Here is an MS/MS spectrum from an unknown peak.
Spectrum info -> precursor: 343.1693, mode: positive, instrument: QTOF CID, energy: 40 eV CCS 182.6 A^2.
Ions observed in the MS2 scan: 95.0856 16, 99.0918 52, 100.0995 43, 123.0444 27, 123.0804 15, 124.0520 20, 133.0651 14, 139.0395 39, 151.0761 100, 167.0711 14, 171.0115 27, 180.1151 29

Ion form [M+H]+; neutral M computed as 343.1693 - 1.0073 = 342.1620.
The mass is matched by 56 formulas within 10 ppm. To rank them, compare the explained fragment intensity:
C16H26N2O4S +2.0 ppm, 100%
C14H23FN6OS -5.2 ppm, 93%
C14H20F2N6O2 +1.3 ppm, 87%
Taking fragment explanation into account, C16H26N2O4S ranks highest (+2.0 ppm; RDBE 5).
Breaking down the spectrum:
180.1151 C11H16O2+, loss of C5H11N2O2S
151.0761 C9H11O2+, loss of C7H16N2O2S
123.0804 C8H11O+, loss of C8H16N2O3S
100.0995 C5H12N2+, loss of C11H15O4S
99.0918 C5H11N2+, loss of C11H16O4S
Proposed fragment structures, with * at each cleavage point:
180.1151 *c1cc(OCC)c(C)cc1OCC
100.0995 *N1CCN(C)CC1
99.0918 *N1CCN(C)CC1
Our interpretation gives 1-(2,5-diethoxy-4-methylbenzenesulfonyl)-4-methylpiperazine (C16H26N2O4S): CCOc1cc(S(=O)(=O)N2CCN(C)CC2)c(OCC)cc1C
